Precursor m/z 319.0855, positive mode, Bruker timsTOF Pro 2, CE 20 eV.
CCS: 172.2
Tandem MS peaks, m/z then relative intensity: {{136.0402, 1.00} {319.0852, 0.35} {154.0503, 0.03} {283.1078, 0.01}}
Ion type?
[M+H]+
Q: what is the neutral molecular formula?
C16H15ClN2O3
Single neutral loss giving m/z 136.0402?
C9H10ClNO
Structure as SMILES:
c1(C(=O)N2CC(C)Oc3c(Cl)cccc32)c[nH]c(C)cc1=O
